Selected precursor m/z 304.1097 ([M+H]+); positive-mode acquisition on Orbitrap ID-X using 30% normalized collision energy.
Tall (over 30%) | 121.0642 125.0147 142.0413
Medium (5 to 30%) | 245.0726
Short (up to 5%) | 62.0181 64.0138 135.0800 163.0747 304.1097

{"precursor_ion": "C17H19ClNO2+", "fragments": "142.0413 C7H9ClN+; 125.0147 C7H6Cl+; 121.0642 C8H9O+", "diagnostic_ions": "125.0147 = chlorobenzyl; 121.0642 = methoxybenzyl", "formula": "C17H18ClNO2", "rdbe": "9", "smiles": "c1cc(CCC(=O)NCc2ccccc2Cl)ccc1OC", "name": "N-(2-chlorobenzyl)-3-(4-methoxyphenyl)propanamide"}
